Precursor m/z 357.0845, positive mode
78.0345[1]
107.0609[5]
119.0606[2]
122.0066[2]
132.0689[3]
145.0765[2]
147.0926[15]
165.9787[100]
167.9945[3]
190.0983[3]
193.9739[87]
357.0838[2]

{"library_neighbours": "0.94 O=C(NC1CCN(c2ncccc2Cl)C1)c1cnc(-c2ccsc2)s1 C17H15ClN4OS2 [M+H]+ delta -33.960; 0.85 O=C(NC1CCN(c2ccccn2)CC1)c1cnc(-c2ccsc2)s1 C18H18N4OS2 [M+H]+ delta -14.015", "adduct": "[M+H]+", "neutral_mass": "356.0766", "candidate_formulas": "C17H16N4OS2 (+1.9 ppm), C18H16ClF3O2 (-5.2 ppm), C14H12N8O2S (-8.9 ppm); 134 CHNOPSFCl formulas within 10 ppm", "formula": "C17H16N4OS2", "fragments": "193.9739 C8H4NOS2+; 167.9945 C7H6NS2+; 165.9787 C7H4NS2+; 147.0926 C9H11N2+; 107.0609 C6H7N2+", "smiles": "O=C(NC1CCN(c2ccccn2)C1)c1cnc(-c2ccsc2)s1", "instrument": "Bruker timsTOF Pro 2", "collision_energy": "40 eV", "ccs": "188.3"}
